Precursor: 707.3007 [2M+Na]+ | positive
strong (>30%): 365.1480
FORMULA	C19H22N2O4
PRECURSOR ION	C38H44N4NaO8+
FRAGMENTS	365.1480 C19H22N2NaO4+
INSTRUMENT	Bruker timsTOF Pro 2
COLLISION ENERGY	20/40/60 eV combined
CCS	255.8
